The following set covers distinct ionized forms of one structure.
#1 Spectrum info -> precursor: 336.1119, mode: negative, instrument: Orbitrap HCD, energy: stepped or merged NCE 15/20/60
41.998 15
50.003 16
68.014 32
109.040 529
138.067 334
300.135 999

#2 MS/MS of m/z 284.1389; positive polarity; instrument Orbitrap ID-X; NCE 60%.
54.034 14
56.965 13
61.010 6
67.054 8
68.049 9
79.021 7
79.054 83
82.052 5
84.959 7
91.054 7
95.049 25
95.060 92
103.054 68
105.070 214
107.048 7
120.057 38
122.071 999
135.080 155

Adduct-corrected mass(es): 301.1425 from 336.1119 as [M+Cl]-; 301.1422 from 284.1389 as [M+H-H2O]+.
Formula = C16H19N3O3
Fragments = from the [M+H-H2O]+ precursor, 135.080 C9H11O+, 122.071 C6H8N3+, 105.070 C8H9+, 95.060 C5H7N2+, 79.054 C6H7+
Smiles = CCc1onc(C)c1NC(=O)N1CCc2ccc(O)cc2C1
